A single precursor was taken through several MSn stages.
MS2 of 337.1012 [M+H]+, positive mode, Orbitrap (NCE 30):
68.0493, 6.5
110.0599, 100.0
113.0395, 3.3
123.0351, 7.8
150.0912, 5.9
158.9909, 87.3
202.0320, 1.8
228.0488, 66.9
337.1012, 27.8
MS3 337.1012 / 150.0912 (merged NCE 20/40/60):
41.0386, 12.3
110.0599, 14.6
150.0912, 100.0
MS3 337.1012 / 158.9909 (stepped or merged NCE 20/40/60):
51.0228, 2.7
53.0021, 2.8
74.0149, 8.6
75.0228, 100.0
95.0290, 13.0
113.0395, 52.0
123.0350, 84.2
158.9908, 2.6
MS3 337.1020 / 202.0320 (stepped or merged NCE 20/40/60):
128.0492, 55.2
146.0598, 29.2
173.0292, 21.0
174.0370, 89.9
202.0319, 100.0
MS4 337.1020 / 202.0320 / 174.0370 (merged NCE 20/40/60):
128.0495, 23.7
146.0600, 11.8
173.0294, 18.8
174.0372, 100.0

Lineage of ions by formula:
C16H18FN2O3S+, minus C7H6FNO2S gives C9H12NO+
C16H18FN2O3S+, minus C10H14N2O gives C6H4FO2S+
{"formula": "C16H17FN2O3S", "smiles": "Cc1cccc(OC2CCN(S(=O)(=O)c3ccc(F)cc3)C2)n1"}
